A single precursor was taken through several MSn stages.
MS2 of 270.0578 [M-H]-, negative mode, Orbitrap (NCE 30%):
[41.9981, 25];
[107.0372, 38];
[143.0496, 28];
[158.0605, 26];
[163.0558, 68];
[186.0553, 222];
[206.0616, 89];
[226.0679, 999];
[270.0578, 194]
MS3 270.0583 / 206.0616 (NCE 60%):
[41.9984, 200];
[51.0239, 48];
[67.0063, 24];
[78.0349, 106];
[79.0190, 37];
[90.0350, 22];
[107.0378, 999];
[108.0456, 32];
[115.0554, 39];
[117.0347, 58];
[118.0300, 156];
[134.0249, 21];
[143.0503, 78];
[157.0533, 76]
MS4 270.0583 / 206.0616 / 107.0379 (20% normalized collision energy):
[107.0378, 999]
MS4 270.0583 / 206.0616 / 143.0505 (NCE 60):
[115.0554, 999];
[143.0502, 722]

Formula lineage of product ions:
C12H10F2NO4-, minus CHFO2 gives C11H9FNO2-, minus C5H4FO gives C6H5NO-
{"formula": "C12H11F2NO4", "smiles": "O=C(O)c1cc(NC(=O)C2CC(F)(F)C2)ccc1O", "name": "5-(3,3-difluorocyclobutaneamido)-2-hydroxybenzoic acid"}
